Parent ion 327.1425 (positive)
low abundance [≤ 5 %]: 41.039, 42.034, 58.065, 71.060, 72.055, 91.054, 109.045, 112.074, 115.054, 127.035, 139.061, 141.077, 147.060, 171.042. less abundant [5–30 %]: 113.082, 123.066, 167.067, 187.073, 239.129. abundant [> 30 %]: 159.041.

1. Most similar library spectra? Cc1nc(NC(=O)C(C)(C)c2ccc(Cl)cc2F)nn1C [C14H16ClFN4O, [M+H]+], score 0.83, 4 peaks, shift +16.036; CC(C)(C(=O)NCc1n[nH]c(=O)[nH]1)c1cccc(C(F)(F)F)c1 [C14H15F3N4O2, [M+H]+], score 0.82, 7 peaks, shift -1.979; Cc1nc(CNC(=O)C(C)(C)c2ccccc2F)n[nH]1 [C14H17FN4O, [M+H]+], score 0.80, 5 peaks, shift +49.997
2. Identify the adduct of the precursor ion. [M+H]+
3. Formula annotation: C15H17F3N4O
4. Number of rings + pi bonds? 8
5. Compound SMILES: Cc1nc(NC(=O)C(C)(C)c2cccc(C(F)(F)F)c2)nn1C
6. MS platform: Orbitrap ID-X
7. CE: NCE 60%
